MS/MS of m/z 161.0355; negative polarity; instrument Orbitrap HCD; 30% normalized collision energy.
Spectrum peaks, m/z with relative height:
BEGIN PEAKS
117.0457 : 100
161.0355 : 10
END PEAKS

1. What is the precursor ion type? [M-H]-
2. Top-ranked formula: C8H6N2O2
3. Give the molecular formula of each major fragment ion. 117.0457 C7H5N2-
4. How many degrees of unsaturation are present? 7
5. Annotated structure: O=C(O)c1ccc2nc[nH]c2c1
